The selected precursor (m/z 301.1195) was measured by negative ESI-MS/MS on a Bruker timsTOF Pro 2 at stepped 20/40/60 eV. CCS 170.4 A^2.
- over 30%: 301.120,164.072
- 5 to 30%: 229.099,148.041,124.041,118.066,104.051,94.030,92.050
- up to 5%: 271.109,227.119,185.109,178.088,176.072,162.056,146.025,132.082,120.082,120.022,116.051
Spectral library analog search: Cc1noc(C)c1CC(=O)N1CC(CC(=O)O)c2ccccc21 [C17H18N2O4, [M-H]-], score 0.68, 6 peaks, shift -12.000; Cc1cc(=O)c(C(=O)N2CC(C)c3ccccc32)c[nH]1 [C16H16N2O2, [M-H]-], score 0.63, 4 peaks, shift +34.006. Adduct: [M-H]-. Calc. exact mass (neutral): 302.1267. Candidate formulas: C16H18N2O4 (+0.4 ppm), C10H23ClN2O6 (+7.7 ppm), C12H24ClFO5 (-9.4 ppm); 41 CHNOPSFCl formulas within 10 ppm. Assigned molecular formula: C16H18N2O4. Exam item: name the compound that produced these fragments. 3-[ethyl({4H,6H,7H-pyrano[3,4-d][1,2]oxazol-3-yl}methyl)amino]benzoic acid. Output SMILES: CCN(Cc1noc2c1COCC2)c1cccc(C(=O)O)c1.
